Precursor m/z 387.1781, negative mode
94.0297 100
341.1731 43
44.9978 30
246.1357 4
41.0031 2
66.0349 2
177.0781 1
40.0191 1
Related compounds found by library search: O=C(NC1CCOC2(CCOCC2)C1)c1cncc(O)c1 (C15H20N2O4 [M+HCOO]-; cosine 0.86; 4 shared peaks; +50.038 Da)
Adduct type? [M+HCOO]-
Write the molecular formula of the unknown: C17H22N6O2
Which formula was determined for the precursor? C18H23N6O4-
2D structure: Cc1nc2n(n1)CC(NC(=O)N1CCC(Oc3ccncc3)C1)CC2
Instrument: Orbitrap ID-X, MSn scans merged into one pseudo-MS2
Energy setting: merged NCE 15/20/40/60
